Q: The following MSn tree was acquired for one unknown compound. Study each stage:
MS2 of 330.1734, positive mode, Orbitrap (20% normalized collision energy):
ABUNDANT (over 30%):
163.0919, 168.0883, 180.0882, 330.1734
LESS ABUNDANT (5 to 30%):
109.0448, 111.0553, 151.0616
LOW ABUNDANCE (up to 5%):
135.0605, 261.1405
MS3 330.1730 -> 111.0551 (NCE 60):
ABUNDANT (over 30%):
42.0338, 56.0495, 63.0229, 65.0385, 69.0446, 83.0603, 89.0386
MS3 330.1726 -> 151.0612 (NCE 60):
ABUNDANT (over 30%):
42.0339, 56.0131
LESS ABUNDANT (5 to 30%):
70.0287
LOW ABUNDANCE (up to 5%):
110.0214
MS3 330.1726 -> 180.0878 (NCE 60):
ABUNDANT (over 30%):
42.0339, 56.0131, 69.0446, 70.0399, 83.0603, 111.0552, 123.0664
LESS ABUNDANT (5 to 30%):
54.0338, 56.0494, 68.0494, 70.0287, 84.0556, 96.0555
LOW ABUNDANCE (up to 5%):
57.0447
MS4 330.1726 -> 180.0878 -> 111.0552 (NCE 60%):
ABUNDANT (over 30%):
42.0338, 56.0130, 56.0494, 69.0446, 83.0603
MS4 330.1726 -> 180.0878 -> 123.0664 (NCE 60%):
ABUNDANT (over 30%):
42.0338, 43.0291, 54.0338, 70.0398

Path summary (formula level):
C17H21FN5O+ -(C12H14FN3)-> C5H7N2O+
C17H21FN5O+ -(C11H14FN)-> C6H7N4O+
C17H21FN5O+ -(C10H11F)-> C7H10N5O+ -(C2H3N3)-> C5H7N2O+
C17H21FN5O+ -(C10H11F)-> C7H10N5O+ -(C2H3NO)-> C5H7N4+
- What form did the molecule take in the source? [M+H]+
- Anyone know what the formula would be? C17H20FN5O
- Output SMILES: O=C(NCC1(Cc2ccc(F)cc2)CC1)N1CCn2ncnc2C1
